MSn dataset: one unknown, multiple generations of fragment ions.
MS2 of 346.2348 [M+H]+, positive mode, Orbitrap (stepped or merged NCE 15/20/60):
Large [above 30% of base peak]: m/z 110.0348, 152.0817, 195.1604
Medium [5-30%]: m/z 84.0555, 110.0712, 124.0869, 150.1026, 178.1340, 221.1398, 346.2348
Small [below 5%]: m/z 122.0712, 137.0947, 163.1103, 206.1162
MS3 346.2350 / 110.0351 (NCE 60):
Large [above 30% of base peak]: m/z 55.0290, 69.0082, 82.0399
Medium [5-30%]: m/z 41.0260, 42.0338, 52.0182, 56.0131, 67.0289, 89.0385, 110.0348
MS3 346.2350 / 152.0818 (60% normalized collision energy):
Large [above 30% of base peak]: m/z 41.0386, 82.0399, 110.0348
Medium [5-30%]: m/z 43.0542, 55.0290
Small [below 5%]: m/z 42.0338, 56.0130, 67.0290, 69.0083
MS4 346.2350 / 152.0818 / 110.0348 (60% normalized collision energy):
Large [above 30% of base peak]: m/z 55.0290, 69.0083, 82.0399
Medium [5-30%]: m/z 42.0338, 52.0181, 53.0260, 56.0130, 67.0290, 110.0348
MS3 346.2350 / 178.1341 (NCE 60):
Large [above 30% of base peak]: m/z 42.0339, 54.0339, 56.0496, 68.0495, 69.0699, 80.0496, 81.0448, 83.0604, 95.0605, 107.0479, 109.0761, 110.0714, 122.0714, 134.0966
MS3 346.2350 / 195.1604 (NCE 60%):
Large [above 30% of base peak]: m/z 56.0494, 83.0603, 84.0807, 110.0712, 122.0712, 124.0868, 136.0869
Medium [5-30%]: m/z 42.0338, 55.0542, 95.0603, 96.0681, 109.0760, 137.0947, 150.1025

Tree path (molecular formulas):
C17H28N7O+, minus C13H24N4 gives C4H4N3O+
C17H28N7O+, minus C10H18N4 gives C7H10N3O+, minus C3H6 gives C4H4N3O+
C17H28N7O+, minus C7H12N4O gives C10H16N3+
C17H28N7O+, minus C7H9N3O gives C10H19N4+
{"formula": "C17H27N7O", "smiles": "CCCn1nccc1NC(=O)NC1CCCN(c2cc(C)nn2C)C1"}
